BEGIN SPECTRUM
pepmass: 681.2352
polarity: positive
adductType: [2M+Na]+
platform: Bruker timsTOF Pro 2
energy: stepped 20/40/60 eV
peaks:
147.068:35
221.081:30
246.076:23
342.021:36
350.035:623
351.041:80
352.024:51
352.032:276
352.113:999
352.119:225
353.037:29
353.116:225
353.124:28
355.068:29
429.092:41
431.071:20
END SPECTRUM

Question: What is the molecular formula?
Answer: C16H18F3NO3
Question: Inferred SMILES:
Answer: O=C(NCC1CCOC1)C1CC1c1ccccc1OC(F)(F)F
